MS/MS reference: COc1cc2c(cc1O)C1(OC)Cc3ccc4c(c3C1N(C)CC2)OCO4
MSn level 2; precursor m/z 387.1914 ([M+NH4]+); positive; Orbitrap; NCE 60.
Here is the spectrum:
96.0807,18 124.0757,15 132.0445,9 132.0808,26 142.0653,12 160.0759,100 187.0872,9 201.1028,10
